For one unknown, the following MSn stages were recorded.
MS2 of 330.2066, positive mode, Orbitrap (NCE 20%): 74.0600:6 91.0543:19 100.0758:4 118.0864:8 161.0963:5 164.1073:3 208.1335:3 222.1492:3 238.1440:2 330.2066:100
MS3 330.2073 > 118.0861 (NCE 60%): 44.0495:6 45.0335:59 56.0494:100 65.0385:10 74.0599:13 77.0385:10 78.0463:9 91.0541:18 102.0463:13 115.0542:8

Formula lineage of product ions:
C20H28NO3+ -(C15H16O)-> C5H12NO2+
Adduct	[M+H]+
Formula	C20H27NO3
Smiles	Cc1ccc(OCC(O)CN(CCO)Cc2ccccc2)c(C)c1
